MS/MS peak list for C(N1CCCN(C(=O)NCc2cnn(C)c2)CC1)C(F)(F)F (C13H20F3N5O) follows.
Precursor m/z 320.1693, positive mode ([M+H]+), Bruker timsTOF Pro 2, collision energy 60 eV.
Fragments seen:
Mass|Rel. Int. [%]|Annotation
83.060|9|C4H7N2+
92.031|5|C3H4F2N+
95.061|100|C5H7N2+
97.078|3|
98.084|3|C5H10N2+
112.037|16|C3H5F3N+
126.052|10|C4H7F3N+
138.066|3|C6H8N3O+
140.069|5|C5H9F3N+
153.064|4|C5H8F3N2+
155.080|3|C5H10F3N2+
181.059|4|C6H8F3N2O+
